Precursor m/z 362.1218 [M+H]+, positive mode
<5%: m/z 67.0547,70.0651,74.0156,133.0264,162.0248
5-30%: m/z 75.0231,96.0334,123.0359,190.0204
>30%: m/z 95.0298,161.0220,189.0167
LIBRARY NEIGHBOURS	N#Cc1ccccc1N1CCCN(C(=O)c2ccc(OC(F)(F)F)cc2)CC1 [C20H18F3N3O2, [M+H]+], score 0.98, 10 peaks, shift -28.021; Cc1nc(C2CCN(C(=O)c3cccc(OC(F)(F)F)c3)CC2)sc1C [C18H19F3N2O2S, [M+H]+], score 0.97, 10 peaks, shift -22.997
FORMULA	C16H18F3NO5
FRAGMENTS	189.0167 C8H4F3O2+; 161.0220 C7H4F3O+; 75.0231 C6H3+; 74.0156 C6H2+
SMILES	O=C(O)CCN(C(=O)c1ccc(OC(F)(F)F)cc1)C1CCOCC1
NAME	3-[N-(oxan-4-yl)-1-[4-(trifluoromethoxy)phenyl]formamido]propanoic acid
INSTRUMENT	Bruker timsTOF Pro 2
COLLISION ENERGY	60 eV
CCS	178.5
